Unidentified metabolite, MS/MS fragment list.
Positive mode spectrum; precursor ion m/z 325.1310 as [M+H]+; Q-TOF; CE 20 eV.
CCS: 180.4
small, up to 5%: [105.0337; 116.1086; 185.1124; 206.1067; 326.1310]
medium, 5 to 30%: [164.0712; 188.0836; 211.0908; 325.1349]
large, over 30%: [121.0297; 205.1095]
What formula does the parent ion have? C17H17N4O3+. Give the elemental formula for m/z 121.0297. C7H5O2+. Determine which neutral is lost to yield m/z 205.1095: C7H4O2. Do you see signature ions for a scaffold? 105.0337 = benzoyl. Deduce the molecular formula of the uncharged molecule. C17H16N4O3. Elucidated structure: o1nc(NCCNC(=O)c2ccc(O)cc2)nc1-c1ccccc1.
